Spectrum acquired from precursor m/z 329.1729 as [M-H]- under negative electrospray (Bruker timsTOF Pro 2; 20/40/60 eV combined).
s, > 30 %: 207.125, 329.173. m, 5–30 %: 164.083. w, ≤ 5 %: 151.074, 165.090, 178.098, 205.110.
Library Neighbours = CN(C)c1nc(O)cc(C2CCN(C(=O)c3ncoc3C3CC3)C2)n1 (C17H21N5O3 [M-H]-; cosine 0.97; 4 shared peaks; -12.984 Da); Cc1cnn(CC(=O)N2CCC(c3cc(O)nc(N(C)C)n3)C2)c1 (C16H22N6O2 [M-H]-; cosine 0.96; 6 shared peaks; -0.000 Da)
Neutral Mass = 330.1804
Candidate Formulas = C16H22N6O2 (-0.7 ppm), C8H24ClFN10O (-1.6 ppm), C13H23FN6O3 (-4.2 ppm), C15H26F4O3 (-4.9 ppm); 35 CHNOPSFCl formulas within 10 ppm
Formula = C16H22N6O2
Smiles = c1cn(C)nc1CC(=O)N1CCC(c2cc(O)nc(N(C)C)n2)C1
Name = 1-{3-[2-(dimethylamino)-6-hydroxypyrimidin-4-yl]pyrrolidin-1-yl}-2-(1-methyl-1H-pyrazol-3-yl)ethan-1-one
